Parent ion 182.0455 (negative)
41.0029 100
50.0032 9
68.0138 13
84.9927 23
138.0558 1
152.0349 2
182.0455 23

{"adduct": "[M-H]-", "formula": "C8H9NO4", "fragments": "68.0138 C3H2NO-, 50.0032 C3N-, 41.0029 C2HO-", "smiles": "CC1(c2nocc2C(=O)O)COC1", "instrument": "Orbitrap ID-X, MSn scans merged into one pseudo-MS2", "collision_energy": "stepped or merged NCE 15/20/40/60"}
